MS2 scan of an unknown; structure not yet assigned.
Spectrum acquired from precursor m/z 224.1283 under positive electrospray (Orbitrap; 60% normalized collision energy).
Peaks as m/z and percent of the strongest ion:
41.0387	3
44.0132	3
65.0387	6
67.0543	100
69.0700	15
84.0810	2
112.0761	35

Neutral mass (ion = [M+H]+): 224.1283 - 1.0073 = 223.1210 Da.
Exam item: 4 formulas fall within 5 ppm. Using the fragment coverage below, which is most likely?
C12H17NO3 +0.8 ppm, 100%
C10H19F2NS +1.8 ppm, 73%
C9H18FNO4 -4.3 ppm, 14%
C10H19F2NS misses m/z 112.0761; C12H17NO3 gets it as C6H10NO+.
Given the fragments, C12H17NO3 is the most plausible formula (+0.8 ppm; RDBE 5).
How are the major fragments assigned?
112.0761 C6H10NO+, loss of C6H8O2
69.0700 C5H9+, loss of C7H9NO3
67.0543 C5H7+, loss of C7H11NO3
65.0387 C5H5+, loss of C7H13NO3
Substructure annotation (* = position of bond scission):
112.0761 *NC(=O)C1CC=CC1
69.0700 *C1CC=CC1
67.0543 *C1CC=CC1
65.0387 *C1CC=CC1
We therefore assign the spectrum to O=C(O)C1CCC(NC(=O)C2CC=CC2)C1, a compound of formula C12H17NO3.
